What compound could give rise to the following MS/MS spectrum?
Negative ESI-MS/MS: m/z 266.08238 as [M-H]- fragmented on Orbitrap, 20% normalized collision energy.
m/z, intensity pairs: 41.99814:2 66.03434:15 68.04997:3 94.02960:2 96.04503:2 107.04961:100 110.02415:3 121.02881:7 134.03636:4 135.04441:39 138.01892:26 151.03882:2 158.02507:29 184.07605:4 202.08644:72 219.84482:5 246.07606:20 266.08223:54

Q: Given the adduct [M-H]-, what is the neutral mass? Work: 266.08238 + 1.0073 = 267.0897 Da.
Formula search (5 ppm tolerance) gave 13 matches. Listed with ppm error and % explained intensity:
C7H15FN5O3P 0.0 ppm, 92%
C16H13NO3 +0.4 ppm, 84%
C8H15ClFN5O2 -0.7 ppm, 79%
C11H16F3NOS -3.0 ppm, 82%
C13H14FNO4 -3.9 ppm, 99%
Chosen: C13H14FNO4. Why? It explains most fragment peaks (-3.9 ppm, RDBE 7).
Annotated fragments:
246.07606 C13H12NO4-, loss of hydrogen fluoride (FH)
202.08644 C12H12NO2-, loss of CHFO2
138.01892 C6H4NO3-, loss of C7H9FO
135.04441 C8H7O2-, loss of C5H6FNO2
134.03636 C8H6O2-, loss of C5H7FNO2
107.04961 C7H7O-, loss of C6H6FNO3
66.03434 C4H4N-, loss of C9H9FO4
Portions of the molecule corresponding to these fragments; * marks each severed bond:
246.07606 *C1CC(C(=O)O)N(C(=O)OCc2ccccc2)C1
202.08644 *C1CC(*)N(C(=O)OCc2ccccc2)C1
138.01892 *C(=O)N1CC(*)CC1C(=O)O
135.04441 *C(=O)OCc1ccccc1
Structure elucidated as O=C(O)C1CC(F)CN1C(=O)OCc1ccccc1; its formula is C13H14FNO4.
